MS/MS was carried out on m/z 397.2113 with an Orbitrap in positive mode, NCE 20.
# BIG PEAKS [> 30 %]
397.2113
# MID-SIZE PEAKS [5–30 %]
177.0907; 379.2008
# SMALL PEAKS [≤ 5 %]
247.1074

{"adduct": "[M+H]+", "formula": "C23H28N2O4", "groups": "amide, lactam, methoxy, benzene ring", "smiles": "CCCCOc1ccc(C(=O)Nc2ccc(OC)c(N3CCCCC3=O)c2)cc1"}
